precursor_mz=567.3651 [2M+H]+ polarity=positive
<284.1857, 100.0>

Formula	C15H25NO4
Instrument	Bruker timsTOF Pro 2
Collision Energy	20 eV
Ccs	247.0
